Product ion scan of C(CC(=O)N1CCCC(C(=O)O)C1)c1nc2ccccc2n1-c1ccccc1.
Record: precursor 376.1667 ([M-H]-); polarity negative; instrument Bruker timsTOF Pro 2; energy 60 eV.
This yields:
High (above 30% of base peak): 130.054	219.093. Mid (5-30%): 117.045	128.073	191.062	193.078	217.077	221.105	221.109	247.086.
Ion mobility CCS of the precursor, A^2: 202.5
